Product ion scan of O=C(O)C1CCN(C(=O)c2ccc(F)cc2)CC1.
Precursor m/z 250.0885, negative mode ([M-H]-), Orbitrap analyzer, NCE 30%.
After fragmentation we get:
               m/z Relative intensity                Ion
--------------------------------------------------------
          206.0975                100         C12H13FNO-
          250.0874                 50        C13H13FNO3-
           95.0297                 23             C6H4F-
          204.0819                 14         C12H11FNO-
          138.0353                 13
          110.0606                  6            C6H8NO-
           41.9981                  5               CNO-
          149.0399                  3
          137.0401                  2
           92.0500                  2             C6H6N-
